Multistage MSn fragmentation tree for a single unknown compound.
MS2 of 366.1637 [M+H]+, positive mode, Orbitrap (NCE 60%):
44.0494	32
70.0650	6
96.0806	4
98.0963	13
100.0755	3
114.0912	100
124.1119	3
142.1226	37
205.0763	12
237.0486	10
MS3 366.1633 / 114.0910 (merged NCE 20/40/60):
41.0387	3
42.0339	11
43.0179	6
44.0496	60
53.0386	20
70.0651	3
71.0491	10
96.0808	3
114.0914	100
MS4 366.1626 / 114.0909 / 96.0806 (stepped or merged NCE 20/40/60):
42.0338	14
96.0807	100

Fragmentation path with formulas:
C21H24N3OS+, minus C15H12N2S gives C6H12NO+, minus H2O gives C6H10N+
Formula	C21H23N3OS
Smiles	N#Cc1ccc2c(c1)N(CCCN1CCC(O)CC1)c1ccccc1S2
Name	periciazine
